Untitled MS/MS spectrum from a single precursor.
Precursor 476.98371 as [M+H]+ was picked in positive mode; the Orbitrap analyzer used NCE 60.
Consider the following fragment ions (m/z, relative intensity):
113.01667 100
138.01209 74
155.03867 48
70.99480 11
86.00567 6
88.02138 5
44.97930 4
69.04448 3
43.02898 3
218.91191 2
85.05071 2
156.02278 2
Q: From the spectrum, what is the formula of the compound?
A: C14H17BrN6O2S3
Q: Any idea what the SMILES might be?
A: NC(N)=Nc1nc(CSCCN=CNS(=O)(=O)c2ccc(Br)cc2)cs1
Q: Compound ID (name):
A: Ebrotidine
